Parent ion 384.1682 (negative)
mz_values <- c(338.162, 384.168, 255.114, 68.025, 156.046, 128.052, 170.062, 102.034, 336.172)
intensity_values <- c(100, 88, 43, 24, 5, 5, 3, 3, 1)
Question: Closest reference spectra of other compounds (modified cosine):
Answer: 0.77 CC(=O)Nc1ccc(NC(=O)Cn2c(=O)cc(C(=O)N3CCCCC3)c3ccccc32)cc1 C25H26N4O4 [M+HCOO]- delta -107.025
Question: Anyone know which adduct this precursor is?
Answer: [M+HCOO]-
Question: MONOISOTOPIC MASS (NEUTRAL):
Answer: 339.1695
Question: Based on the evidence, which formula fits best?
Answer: C18H21N5O2
Question: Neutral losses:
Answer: CH2O2 (formic acid from the adduct) to 338.162
Question: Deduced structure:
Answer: N#Cc1ccc(CCC(=O)N2CCCC(O)(Cn3ccnn3)C2)cc1
Question: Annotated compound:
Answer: 4-(3-{3-hydroxy-3-[(1H-1,2,3-triazol-1-yl)methyl]piperidin-1-yl}-3-oxopropyl)benzonitrile
Question: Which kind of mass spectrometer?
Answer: Bruker timsTOF Pro 2
Question: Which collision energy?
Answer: 20/40/60 eV combined
Question: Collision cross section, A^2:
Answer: 189.4
